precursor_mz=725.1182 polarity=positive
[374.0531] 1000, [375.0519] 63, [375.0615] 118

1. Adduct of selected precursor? [2M+Na]+
2. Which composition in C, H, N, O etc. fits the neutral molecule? C16H12F3N3OS
3. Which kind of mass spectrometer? Bruker timsTOF Pro 2
4. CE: 20 eV
5. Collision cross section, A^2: 246.4
